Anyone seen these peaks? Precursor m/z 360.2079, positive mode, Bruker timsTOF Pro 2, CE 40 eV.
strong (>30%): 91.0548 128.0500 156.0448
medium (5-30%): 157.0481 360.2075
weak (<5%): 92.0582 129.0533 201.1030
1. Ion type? [M+H]+
2. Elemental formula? C23H25N3O
3. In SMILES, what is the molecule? CCN(C(=O)c1cncc2ccccc12)C1CCN(Cc2ccccc2)C1
